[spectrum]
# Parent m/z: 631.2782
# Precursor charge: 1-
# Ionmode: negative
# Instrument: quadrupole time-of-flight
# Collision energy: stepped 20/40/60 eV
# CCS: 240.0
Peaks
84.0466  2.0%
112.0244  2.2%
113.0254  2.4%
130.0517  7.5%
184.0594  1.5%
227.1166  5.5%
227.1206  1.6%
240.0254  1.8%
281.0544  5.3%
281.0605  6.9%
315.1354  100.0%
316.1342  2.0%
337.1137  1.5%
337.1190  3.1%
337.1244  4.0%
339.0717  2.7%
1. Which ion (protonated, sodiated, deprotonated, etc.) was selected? [2M-H]-
2. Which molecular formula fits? C17H20N2O4
3. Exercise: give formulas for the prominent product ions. 315.1354 C17H19N2O4-; 130.0517 C5H8NO3-
4. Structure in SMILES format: Cc1ccc2[nH]cc(CCC(=O)N3CCOC(C(=O)O)C3)c2c1
5. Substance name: 4-[3-(5-methyl-1H-indol-3-yl)propanoyl]morpholine-2-carboxylic acid
